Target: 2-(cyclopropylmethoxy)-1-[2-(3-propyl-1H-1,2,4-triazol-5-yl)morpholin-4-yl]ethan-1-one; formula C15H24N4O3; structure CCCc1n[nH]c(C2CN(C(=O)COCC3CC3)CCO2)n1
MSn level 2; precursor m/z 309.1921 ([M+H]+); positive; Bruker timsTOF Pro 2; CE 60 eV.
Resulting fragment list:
>30%: 97.064, 109.064, 124.075, 125.095, 126.103, 138.103, 154.098 | 5-30%: 85.076, 86.060, 112.087, 136.087, 165.113
CCS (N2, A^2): 171.8
